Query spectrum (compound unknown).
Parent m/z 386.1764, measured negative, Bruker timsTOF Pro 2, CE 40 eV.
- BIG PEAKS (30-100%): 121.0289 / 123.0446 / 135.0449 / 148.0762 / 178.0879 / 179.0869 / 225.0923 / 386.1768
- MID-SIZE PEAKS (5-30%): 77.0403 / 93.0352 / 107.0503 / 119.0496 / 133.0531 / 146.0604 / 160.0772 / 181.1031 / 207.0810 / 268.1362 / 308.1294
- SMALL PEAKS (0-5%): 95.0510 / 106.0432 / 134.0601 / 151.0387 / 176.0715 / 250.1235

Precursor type [M-H]-; M(neutral) = 386.1764 + 1.0073 = 387.1837 Da.
10 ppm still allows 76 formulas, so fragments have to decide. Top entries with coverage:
C25H25NO3 +0.6 ppm, 100%
C18H25N7OS -1.2 ppm, 100%
C22H26FNO4 -2.4 ppm, 100%
C20H26ClN5O +2.8 ppm, 100%
Parsimony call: C25H25NO3 (+0.6 ppm, RDBE 14) beats C18H25N7OS, which covers the fragments equally but needs more heteroatom kinds.
Annotated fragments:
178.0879 C10H12NO2-, loss of C15H12O
148.0762 C9H10NO-, loss of C16H14O2
135.0449 C8H7O2-, loss of C17H17NO
123.0446 C7H7O2-, loss of C18H17NO
121.0289 C7H5O2-, loss of C18H19NO
Conclusion: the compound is O=C(CC(c1ccccc1)c1ccccc1)N1CCOC(c2cccc(O)c2)C1, formula C25H25NO3.
